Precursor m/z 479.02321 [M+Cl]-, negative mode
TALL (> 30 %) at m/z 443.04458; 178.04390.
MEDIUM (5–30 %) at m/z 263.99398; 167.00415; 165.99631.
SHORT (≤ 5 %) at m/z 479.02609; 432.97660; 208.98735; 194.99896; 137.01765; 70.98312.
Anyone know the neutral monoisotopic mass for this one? 444.0538
State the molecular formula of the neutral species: C17H15F3N4O3S2
Formula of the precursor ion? C17H15ClF3N4O3S2-
Which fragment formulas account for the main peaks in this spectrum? 443.04458 C17H14F3N4O3S2-, 165.99631 C7H4NO2S-
DBE: 11
What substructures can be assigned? amide; sulfone; benzene ring; thiophene; trifluoromethyl
Predicted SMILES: Cc1nnc2sc(C(=O)NCc3ccc(S(=O)(=O)C(F)(F)F)cc3)c(N)c2c1C
MS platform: Orbitrap ID-X
Collision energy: merged NCE 15/20/60
